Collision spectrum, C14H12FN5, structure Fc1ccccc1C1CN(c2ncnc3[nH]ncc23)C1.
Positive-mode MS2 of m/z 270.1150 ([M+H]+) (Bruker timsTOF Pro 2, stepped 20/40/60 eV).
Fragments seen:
(109.045,222)
(115.055,45)
(119.036,102)
(121.052,43)
(135.061,41)
(148.062,613)
(270.117,1000)
Collision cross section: 161.7
